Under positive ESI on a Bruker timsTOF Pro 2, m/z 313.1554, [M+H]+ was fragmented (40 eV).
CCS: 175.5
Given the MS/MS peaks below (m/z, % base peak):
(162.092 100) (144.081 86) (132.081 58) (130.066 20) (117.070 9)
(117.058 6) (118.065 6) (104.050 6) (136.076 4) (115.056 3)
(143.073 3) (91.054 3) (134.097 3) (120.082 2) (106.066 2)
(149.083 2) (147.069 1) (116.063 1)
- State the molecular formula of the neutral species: C18H20N2O3
- Any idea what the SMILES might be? COc1cccc(NC(=O)CN2CC(O)Cc3ccccc32)c1
